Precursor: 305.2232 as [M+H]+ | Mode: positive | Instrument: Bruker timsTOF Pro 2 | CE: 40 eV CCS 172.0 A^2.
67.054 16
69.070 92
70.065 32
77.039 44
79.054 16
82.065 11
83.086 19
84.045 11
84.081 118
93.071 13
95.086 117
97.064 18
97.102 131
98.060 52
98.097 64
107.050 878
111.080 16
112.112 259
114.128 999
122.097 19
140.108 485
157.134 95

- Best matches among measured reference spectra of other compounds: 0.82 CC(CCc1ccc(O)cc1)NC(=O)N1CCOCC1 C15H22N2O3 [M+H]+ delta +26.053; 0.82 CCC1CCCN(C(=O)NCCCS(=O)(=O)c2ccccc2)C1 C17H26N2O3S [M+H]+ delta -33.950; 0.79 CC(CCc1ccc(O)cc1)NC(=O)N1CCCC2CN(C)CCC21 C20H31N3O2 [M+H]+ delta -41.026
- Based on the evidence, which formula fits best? C18H28N2O2
- Fingerprint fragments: 107.050 = hydroxybenzyl, 77.039 = phenyl
- Can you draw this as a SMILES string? CC(CCc1ccc(O)cc1)NC(=O)N1CCCCCCC1
